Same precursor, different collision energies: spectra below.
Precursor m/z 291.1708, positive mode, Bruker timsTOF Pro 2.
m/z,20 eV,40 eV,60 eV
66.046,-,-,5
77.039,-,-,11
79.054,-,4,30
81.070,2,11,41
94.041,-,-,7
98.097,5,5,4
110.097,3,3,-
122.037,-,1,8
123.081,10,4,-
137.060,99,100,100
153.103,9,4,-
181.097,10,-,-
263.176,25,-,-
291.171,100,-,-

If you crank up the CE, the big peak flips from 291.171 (C16H23N2O3+) to 137.060 (C8H9O2+).
Ion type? [M+H]+
Top-ranked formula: C16H22N2O3
Give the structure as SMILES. CCc1oc(C(=O)N2CC(=O)NC3CCCCC32)cc1C
